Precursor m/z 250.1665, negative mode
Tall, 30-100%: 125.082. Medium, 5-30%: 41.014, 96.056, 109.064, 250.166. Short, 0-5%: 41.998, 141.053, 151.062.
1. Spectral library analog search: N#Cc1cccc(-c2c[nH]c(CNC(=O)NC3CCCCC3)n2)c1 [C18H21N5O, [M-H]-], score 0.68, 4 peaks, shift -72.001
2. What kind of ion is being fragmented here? [M-H]-
3. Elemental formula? C12H21N5O
4. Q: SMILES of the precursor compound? CCc1n[nH]c(CNC(=O)NC2(C)CCCC2)n1
5. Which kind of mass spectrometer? Orbitrap ID-X
6. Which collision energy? stepped or merged NCE 15/20/60
